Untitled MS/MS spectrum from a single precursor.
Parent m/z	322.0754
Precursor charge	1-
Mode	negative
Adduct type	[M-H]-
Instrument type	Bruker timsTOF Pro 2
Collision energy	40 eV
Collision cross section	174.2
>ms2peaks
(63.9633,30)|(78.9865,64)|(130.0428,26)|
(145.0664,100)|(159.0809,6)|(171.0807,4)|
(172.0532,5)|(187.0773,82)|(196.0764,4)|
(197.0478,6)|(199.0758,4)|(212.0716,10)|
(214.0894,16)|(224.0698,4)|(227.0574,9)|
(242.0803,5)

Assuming [M-H]-, what neutral mass results? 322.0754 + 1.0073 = 323.0827 Da.
Of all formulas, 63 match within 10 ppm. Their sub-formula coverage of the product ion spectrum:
C15H17NO5S -0.2 ppm, 100%
C10H18ClN5O3S +2.4 ppm, 100%
C9H18N5O4PS +3.0 ppm, 100%
C12H18FNO6S -3.7 ppm, 99%
C10H17F4NO4S +3.8 ppm, 99%
Result: C15H17NO5S (-0.2 ppm, RDBE 8). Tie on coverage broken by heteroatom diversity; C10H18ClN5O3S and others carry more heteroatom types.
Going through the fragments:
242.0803 C14H12NO3-, loss of CH4O2S
212.0716 C13H10NO2-, loss of C2H6O3S
196.0764 C13H10NO-, loss of C2H6O4S
187.0773 C12H11O2-, loss of C3H5NO3S
172.0532 C11H8O2-, loss of C4H8NO3S
145.0664 C10H9O-, loss of C5H7NO4S
130.0428 C9H6O-, loss of C6H10NO4S
78.9865 CH3O2S-, loss of C14H13NO3
63.9633 O2S-, loss of C15H16NO3
Structural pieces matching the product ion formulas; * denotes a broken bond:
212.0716 *CC(*)NC(=O)c1coc2ccc(CC)cc12
172.0532 *C(=O)c1coc2ccc(CC)cc12
145.0664 *c1coc2ccc(CC)cc12
130.0428 *Cc1ccc2occ(*)c2c1
We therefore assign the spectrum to CCc1ccc2occ(C(=O)NC3CS(=O)(=O)CC3O)c2c1, a compound of formula C15H17NO5S.
